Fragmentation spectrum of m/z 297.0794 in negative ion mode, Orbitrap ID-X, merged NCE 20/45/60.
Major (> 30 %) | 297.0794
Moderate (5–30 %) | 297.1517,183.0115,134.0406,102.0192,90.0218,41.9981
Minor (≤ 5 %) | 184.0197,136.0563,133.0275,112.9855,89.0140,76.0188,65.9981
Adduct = [M-H]-
Formula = C15H11FN4O2
Smiles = O=C(c1ccc2n[nH]c(=O)n2c1)N1CCc2cc(F)ccc21
